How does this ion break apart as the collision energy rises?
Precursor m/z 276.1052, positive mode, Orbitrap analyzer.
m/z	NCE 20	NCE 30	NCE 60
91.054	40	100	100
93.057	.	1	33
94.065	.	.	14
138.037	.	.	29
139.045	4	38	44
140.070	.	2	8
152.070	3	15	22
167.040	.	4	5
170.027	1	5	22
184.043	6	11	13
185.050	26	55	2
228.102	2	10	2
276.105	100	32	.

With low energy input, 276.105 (C15H18NO2S+) is the prominent product ion; with high energy input, 91.054 (C7H7+) is.
- Adduct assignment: [M+H]+
- Which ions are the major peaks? 185.050 C8H11NO2S+, 184.043 C8H10NO2S+, 170.027 C7H8NO2S+, 152.070 C8H10NO2+, 139.045 C7H9NS+, 138.037 C7H8NS+, 94.065 C6H8N+, 93.057 C6H7N+
- Molecular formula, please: C15H17NO2S
- Best-matching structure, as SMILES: COc1cc(C)nc(OC)c1SCc1ccccc1
